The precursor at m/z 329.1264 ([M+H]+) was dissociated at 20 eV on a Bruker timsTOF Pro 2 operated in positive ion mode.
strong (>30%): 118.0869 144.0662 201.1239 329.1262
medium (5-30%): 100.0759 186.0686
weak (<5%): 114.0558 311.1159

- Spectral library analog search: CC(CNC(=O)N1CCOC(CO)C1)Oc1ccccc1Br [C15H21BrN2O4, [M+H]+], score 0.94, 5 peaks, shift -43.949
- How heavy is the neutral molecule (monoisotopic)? 328.1190
- Possible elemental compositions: C15H21ClN2O4 (+0.4 ppm), C14H21N2O5P (+1.0 ppm), C13H26ClFN2S2 (-5.7 ppm), C16H24O3S2 (+7.4 ppm); 59 CHNOPSFCl formulas within 10 ppm
- Assigned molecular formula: C15H21ClN2O4
- Product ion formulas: 201.1239 C9H17N2O3+; 144.0662 C6H10NO3+; 118.0869 C5H12NO2+
- Resolved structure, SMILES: CC(CNC(=O)N1CCOC(CO)C1)Oc1cccc(Cl)c1
